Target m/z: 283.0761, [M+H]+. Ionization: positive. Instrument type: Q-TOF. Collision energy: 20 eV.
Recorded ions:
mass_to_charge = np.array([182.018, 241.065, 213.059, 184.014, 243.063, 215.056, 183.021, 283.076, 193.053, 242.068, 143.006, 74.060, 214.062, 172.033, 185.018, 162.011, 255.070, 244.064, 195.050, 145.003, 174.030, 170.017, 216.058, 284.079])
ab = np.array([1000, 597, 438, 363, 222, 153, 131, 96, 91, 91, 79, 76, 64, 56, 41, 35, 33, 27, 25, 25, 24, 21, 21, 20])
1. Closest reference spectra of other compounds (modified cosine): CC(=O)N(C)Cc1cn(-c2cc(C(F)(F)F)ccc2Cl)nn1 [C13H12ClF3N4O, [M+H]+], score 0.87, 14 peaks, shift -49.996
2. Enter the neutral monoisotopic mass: 282.0684
3. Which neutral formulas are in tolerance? C11H19ClO4S (-1.5 ppm), C12H12ClFN4O (+1.6 ppm), C7H14F4N2O3S (+9.6 ppm); 44 CHNOPSFCl formulas within 10 ppm
4. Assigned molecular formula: C12H12ClFN4O
5. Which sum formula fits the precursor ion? C12H13ClFN4O+
6. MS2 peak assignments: 241.065 C10H11ClFN4+, 74.060 C3H8NO+
7. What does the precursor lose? C2H2O (ketene) to 241.065
8. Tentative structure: CC(=O)N(C)Cc1cn(-c2ccc(Cl)cc2F)nn1
9. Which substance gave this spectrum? N-{[1-(4-chloro-2-fluorophenyl)-1H-1,2,3-triazol-4-yl]methyl}-N-methylacetamide
